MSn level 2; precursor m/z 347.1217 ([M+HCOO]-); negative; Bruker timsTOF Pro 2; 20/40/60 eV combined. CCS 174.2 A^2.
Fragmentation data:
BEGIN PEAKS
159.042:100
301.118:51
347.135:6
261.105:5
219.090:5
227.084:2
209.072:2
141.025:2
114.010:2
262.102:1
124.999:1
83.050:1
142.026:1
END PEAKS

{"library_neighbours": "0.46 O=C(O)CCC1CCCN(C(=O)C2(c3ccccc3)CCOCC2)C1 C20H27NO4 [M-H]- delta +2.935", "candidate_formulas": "C12H22N4OS2 (0.0 ppm), C10H24FN2O3PS (+1.9 ppm), C14H17F3N2O2 (-2.4 ppm), C13H25Cl2FO2 (+6.4 ppm), C12H19FN4O2S (+7.4 ppm); 38 CHNOPSFCl formulas within 10 ppm", "formula": "C14H17F3N2O2", "smiles": "O(C)C1CNCC1NC(=O)Cc1ccccc1C(F)(F)F", "name": "N-(4-methoxypyrrolidin-3-yl)-2-[2-(trifluoromethyl)phenyl]acetamide"}
